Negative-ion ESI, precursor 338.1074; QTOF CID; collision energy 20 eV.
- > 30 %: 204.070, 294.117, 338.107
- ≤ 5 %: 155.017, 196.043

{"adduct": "[M-H]-", "formula": "C16H21NO5S", "fragments": "294.117 C15H20NO3S-, 204.070 C8H14NO3S-, 155.017 C7H7O2S-", "neutral_losses": "CO2 (carbon dioxide) to 294.117", "rdbe": "7", "smiles": "Cc1ccc(S(=O)(=O)N2CCOC(C)(C3CC3)C2)cc1C(=O)O", "name": "5-[(2-cyclopropyl-2-methylmorpholin-4-yl)sulfonyl]-2-methylbenzoic acid"}
